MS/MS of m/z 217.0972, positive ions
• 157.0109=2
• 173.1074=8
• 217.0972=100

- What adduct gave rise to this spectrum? [M+H]+
- What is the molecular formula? C12H12N2O2
- Assign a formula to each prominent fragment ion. 173.1074 C11H13N2+
- What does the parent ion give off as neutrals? CO2 (carbon dioxide) to 173.1074
- Tentative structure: Cc1ccccc1-n1ncc(C(=O)O)c1C
- Which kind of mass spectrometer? Orbitrap ID-X
- Collision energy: 20% (normalized)
